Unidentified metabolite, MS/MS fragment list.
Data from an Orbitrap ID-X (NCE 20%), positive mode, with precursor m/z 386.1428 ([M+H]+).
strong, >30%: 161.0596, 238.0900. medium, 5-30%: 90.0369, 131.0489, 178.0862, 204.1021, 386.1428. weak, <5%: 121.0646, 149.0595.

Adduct [M+H]+ -> M = 386.1428 - 1.0073 = 385.1355 Da
56 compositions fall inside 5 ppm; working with C21H23NO4S (+1.9 ppm; RDBE 11).
Which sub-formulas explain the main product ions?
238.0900 C12H16NO2S+, loss of C9H8O2
204.1021 C12H14NO2+, loss of C9H10O2S
178.0862 C10H12NO2+, loss of C11H12O2S
161.0596 C10H9O2+, loss of C11H15NO2S
131.0489 C9H7O+, loss of C12H17NO3S
Verdict: COc1ccccc1CC(=O)N1CCSC(c2ccc3c(c2)OCO3)CC1 (formula C21H23NO4S).
